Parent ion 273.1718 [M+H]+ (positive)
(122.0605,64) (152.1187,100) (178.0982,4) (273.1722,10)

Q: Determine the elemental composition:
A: C15H20N4O
Q: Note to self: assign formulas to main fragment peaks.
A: 178.0982 C9H12N3O+; 152.1187 C8H14N3+; 122.0605 C7H8NO+
Q: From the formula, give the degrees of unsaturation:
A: 8
Q: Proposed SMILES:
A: CCc1[nH]ccc1C(=O)N1CCCC(c2ccn[nH]2)C1
Q: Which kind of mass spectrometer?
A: Bruker timsTOF Pro 2
Q: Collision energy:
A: 20 eV
Q: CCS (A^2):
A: 161.5
